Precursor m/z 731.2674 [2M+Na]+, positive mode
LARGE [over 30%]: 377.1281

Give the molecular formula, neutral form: C20H19FN2O3
Which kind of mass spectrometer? Bruker timsTOF Pro 2
Collision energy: stepped 20/40/60 eV
Collision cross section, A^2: 261.6
